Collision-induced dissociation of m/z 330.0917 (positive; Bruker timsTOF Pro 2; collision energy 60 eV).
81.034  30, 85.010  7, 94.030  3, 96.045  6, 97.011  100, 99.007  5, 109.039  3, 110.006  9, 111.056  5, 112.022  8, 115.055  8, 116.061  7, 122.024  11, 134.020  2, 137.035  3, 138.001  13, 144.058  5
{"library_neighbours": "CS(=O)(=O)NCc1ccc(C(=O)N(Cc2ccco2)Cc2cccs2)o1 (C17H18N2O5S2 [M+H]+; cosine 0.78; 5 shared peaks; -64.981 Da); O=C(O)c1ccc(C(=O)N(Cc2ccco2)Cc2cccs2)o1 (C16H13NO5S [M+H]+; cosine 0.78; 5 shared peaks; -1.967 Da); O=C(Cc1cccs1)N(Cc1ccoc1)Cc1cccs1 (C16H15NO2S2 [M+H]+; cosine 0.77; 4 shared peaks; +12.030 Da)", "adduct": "[M+H]+", "formula": "C16H15N3O3S", "fragments": "138.001 C6H4NOS+, 122.024 C6H4NO2+, 110.006 C5H4NS+, 97.011 C5H5S+, 81.034 C5H5O+", "smiles": "o1cccc1CN(Cc1cccs1)C(=O)c1ccc(=O)n(C)n1"}
